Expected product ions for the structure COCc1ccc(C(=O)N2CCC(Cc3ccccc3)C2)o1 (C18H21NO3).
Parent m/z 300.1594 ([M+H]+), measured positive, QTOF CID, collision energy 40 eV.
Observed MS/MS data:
(81.035,50) "C5H5O+";(91.055,49) "C7H7+";(105.071,6) "C8H9+";(108.022,7) "C6H4O2+";(108.045,13) "C6H6NO+";(111.045,74) "C6H7O2+";(115.055,5) "C9H7+";(117.071,30) "C9H9+"
(130.079,6) "C10H10+";(139.040,100) "C7H7O3+";(143.086,10) "C11H11+";(145.102,17) "C11H13+";(160.113,7) "C11H14N+";(177.079,25) "C10H11NO2+";(240.139,76) "C16H18NO+";(269.142,6) "C17H19NO2+"
CCS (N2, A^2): 172.2
